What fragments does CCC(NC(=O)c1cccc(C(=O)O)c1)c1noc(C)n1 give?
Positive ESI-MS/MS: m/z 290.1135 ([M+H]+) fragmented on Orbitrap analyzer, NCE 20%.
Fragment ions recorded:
Abundant (above 30% of base peak):
149.023 [C8H5O3+]
Less abundant (5-30%):
125.071 [C6H9N2O+]; 206.081 [C11H12NO3+]
Low abundance (below 5%):
290.114 [C14H16N3O4+]
